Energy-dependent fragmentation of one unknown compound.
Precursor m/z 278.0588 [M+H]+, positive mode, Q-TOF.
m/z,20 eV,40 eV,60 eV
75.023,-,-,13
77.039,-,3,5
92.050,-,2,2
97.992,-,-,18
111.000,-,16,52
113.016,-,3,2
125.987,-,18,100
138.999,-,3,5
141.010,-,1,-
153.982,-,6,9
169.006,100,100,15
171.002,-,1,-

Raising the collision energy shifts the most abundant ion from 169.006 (C8H6ClO2+) to 125.987 (C6H3ClO+).
1. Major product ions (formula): 169.006 C8H6ClO2+; 125.987 C6H3ClO+; 111.000 C6H4Cl+; 97.992 C5H3Cl+; 75.023 C6H3+
2. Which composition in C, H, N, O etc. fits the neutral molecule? C14H12ClNO3
3. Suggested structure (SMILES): COc1cc(Cl)ccc1C(=O)OCc1ccccn1
4. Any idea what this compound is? (pyridin-2-yl)methyl 4-chloro-2-methoxybenzoate
